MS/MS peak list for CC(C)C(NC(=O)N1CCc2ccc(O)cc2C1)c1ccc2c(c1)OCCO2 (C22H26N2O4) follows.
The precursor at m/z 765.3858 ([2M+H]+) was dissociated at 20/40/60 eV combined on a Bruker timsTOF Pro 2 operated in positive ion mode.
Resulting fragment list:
Big peaks (above 30% of base peak): 191.107,383.197. Mid-size peaks (5-30%): 149.060,176.071,247.144. Small peaks (below 5%): 193.097.
CCS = 274.0
